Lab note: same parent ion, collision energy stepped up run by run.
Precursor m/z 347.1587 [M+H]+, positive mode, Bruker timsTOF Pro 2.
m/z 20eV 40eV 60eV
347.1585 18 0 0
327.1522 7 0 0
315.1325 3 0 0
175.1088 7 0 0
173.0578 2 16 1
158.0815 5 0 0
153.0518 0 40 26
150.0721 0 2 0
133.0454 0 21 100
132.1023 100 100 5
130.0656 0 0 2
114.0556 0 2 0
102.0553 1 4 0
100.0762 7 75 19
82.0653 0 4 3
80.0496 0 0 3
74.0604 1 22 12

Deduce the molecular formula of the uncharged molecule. C16H21F3N2O3. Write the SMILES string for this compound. COCC1CN(C(=O)NC(C)c2ccccc2C(F)(F)F)CCO1.
